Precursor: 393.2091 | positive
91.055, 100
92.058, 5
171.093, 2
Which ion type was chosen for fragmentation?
[M+H]+
Uncharged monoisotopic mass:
392.2012
Which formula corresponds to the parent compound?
C23H25FN4O
Moieties:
amide; tertiary amine; benzene ring; pyrazole; aryl fluoride
Tentative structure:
CN(Cc1cnn(Cc2ccccc2)c1)C(C(=O)NC1CC1)c1ccc(F)cc1
Which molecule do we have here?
2-{[(1-benzyl-1H-pyrazol-4-yl)methyl](methyl)amino}-N-cyclopropyl-2-(4-fluorophenyl)acetamide
Instrument:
Bruker timsTOF Pro 2
CE:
60 eV
CCS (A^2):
197.2
